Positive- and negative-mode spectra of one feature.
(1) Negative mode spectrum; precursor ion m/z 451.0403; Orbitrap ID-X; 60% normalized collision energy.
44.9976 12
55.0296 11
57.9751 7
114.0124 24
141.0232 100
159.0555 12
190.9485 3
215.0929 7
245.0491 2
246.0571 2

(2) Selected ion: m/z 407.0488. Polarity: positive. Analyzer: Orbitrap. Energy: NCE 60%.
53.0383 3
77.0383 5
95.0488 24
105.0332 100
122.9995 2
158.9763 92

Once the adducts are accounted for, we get 406.0421 from 451.0403 as [M+HCOO]-; 406.0415 from 407.0488 as [M+H]+.
Q: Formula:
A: C18H16Cl2N4OS
Q: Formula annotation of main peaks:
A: from the [M+H]+ precursor, 158.9763 C7H5Cl2+; 105.0332 C7H5O+; 77.0383 C6H5+
Q: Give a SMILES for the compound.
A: Cn1c(CNC(=O)c2ccccc2)nnc1SCc1ccc(Cl)c(Cl)c1
